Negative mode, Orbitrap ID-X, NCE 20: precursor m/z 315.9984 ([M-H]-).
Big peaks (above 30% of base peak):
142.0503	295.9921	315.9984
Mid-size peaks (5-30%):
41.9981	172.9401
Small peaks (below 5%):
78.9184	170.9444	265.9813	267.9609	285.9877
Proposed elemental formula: C12H13BrFNO3
Q: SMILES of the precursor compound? O=C(NC1(CO)CCOC1)c1ccc(Br)cc1F
